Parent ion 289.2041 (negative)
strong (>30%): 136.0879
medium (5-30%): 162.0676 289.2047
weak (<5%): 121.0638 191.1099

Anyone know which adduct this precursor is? [M-H]-. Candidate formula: C16H26N4O. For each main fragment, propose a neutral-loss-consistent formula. 162.0676 C8H8N3O-; 136.0879 C7H10N3-. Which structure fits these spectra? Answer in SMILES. Cc1c(C2CC2)n[nH]c1NC(=O)C(C)N1CCCCCC1. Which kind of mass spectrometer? Bruker timsTOF Pro 2. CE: 40 eV. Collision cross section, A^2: 179.4.
